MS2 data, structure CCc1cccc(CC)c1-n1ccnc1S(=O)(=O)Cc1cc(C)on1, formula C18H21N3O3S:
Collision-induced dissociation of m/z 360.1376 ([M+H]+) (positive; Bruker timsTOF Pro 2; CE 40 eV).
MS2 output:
96.045:16[C5H6NO+] 169.078:15 172.113:24 185.109:20[C12H13N2+] 197.108:30[C13H13N2+] 198.115:18 199.124:100[C13H15N2+] 201.140:35[C13H17N2+]
Ion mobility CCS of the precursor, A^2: 179.3
